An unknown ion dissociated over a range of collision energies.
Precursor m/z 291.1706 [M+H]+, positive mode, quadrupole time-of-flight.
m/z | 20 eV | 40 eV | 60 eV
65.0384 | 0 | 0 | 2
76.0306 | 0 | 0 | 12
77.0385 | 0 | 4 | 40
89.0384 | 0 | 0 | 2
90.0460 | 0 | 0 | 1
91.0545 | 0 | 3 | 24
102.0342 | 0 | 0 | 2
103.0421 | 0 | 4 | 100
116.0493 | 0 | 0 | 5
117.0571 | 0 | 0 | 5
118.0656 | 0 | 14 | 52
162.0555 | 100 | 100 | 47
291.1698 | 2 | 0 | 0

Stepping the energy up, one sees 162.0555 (C9H8NO2+) lose its lead to 103.0421 (C7H5N+).
FRAGMENTS	162.0555 C9H8NO2+; 118.0656 C8H8N+; 103.0421 C7H5N+; 91.0545 C7H7+; 77.0385 C6H5+
FORMULA	C16H22N2O3
SMILES	Cn1c(=O)oc2cc(CNCC3CCC(C)(C)O3)ccc21
NAME	6-({[(5,5-dimethyloxolan-2-yl)methyl]amino}methyl)-3-methyl-2,3-dihydro-1,3-benzoxazol-2-one
